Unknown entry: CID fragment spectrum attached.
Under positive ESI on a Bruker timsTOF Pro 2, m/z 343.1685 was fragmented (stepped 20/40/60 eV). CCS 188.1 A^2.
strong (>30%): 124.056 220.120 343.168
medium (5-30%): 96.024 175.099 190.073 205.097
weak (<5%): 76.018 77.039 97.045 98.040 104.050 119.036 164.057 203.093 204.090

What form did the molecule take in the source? [M+H]+
Neutral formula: C17H19FN6O
Proposed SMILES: CC(NC(=O)c1cc(C(C)(C)C)n2ncnc2n1)c1ncccc1F
